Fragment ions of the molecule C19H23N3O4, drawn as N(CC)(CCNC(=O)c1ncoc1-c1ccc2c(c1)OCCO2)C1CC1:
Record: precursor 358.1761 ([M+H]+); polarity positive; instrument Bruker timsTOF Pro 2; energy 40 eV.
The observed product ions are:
**DOMINANT [30-100%]** 202.051 [C11H8NO3+] 229.062 [C12H9N2O3+] 230.048 [C12H8NO4+] 273.087 [C14H13N2O4+]
**INTERMEDIATE [5-30%]** 174.056 [C10H8NO2+] 201.067 [C11H9N2O2+] 217.062 [C11H9N2O3+] 220.061 245.093 [C13H13N2O3+]
**MINOR [0-5%]** 112.113 [C7H14N+] 137.035 [C6H5N2O2+] 147.045 163.040 173.036 [C9H5N2O2+]
